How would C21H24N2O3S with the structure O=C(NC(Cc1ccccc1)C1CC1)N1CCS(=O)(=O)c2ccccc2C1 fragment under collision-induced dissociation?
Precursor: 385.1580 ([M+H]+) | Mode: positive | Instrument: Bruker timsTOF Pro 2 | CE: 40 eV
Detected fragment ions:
mz,intensity,formula
198.059,100,C9H12NO2S+
91.055,41,C7H7+
224.038,22,C10H10NO3S+
155.017,20,C7H7O2S+
145.102,18,C11H13+
169.033,11,C8H9O2S+
117.071,9,C9H9+
137.007,6,C7H5OS+
130.079,3,C10H10+
109.011,3,C6H5S+
143.087,2,C11H11+
CCS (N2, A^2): 183.3
